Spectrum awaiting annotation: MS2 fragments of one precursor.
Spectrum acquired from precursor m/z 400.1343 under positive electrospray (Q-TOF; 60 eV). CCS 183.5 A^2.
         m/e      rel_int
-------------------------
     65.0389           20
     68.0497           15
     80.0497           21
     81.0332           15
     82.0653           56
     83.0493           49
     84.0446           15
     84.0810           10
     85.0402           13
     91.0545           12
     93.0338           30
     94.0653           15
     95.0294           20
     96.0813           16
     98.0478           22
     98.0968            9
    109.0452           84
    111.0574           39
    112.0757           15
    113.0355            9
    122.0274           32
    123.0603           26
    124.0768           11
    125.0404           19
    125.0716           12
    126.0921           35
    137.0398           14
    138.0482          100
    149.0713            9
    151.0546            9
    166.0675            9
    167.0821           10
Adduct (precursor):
[M+H]+
Neutral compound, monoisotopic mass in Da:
399.1264
Single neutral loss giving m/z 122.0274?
C14H15FN2O3
Assigned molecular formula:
C17H22FN3O5S
Which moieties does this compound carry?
sulfonamide; benzene ring; aryl fluoride
2D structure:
N(CCOc1ccc(F)cc1)(CC1CCC(c2nc(C)no2)O1)S(C)(=O)=O
